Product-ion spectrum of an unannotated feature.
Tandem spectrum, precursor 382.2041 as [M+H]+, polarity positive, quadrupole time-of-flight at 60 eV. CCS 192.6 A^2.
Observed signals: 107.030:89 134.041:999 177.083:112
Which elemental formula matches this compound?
C21H24FN5O
Assigned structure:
CC(=O)N(Cc1cncnc1)C1CCCN(Cc2cc(C#N)ccc2F)CC1
